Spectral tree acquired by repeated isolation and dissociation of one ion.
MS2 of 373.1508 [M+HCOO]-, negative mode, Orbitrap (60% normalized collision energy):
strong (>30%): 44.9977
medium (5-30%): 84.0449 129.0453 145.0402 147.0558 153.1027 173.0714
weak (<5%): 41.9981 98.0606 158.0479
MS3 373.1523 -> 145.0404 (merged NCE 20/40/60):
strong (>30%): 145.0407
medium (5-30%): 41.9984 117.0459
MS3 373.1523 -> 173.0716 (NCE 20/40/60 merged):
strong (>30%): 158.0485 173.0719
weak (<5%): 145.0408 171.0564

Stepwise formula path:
C18H21N4O5- -(C10H16N2O4)-> C8H5N2O-
C18H21N4O5- -(C8H12N2O4)-> C10H9N2O-
{"formula": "C17H20N4O3", "smiles": "O=C(C1CC(=O)Nc2ncccc21)N1CCN(C(=O)C2CC2)CC1"}
